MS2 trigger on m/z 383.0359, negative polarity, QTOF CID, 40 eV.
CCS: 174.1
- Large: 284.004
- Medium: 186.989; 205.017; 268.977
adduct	[M+HCOO]-
neutral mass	338.0371
formula	C12H13F3N2O2S2
fragments	284.004 C9H9F3NO2S2-, 186.989 C7H7O2S2-
groups	nitrile; sulfonamide; thioether; benzene ring; trifluoromethyl
smiles	C(N(CCC#N)S(=O)(=O)c1ccc(SC)cc1)C(F)(F)F
